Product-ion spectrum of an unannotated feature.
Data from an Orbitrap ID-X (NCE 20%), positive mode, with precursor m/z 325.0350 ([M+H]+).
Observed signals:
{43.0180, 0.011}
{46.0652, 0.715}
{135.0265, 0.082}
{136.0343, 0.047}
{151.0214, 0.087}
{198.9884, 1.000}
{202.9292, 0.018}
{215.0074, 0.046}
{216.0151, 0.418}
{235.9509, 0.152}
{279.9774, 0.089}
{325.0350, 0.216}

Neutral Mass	324.0272
Precursor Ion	C10H17N2O4S3+
Fragments	279.9774 C8H10NO4S3+; 235.9509 C6H6NO3S3+; 216.0151 C8H10NO2S2+; 198.9884 C8H7O2S2+; 46.0652 C2H8N+
Neutral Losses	C2H7N (dimethylamine or ethylamine) to 279.9774
Formula	C10H16N2O4S3
Rdbe	4
Class	2,3,5-trisubstituted thiophenes
Groups	sulfone; secondary amine; sulfonamide; thiophene
Smiles	S1(=O)(=O)c2sc(S(N)(=O)=O)cc2C(NCC)CC1C
Name	dorzolamide
